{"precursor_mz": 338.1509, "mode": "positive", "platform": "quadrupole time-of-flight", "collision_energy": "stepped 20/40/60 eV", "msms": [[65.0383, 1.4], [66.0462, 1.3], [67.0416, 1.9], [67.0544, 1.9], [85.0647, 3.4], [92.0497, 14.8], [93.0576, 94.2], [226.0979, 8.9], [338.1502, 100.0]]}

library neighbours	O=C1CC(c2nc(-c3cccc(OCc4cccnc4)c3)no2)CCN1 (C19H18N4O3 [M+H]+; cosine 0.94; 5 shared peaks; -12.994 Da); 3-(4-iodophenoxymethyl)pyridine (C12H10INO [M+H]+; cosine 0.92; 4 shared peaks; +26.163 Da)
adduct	[M+H]+
formula	C19H19N3O3
groups	benzene ring; pyridine
smiles	c1cncc(COc2cccc(-c3noc(C4CCOCC4)n3)c2)c1
name	3-({3-[5-(oxan-4-yl)-1,2,4-oxadiazol-3-yl]phenoxy}methyl)pyridine
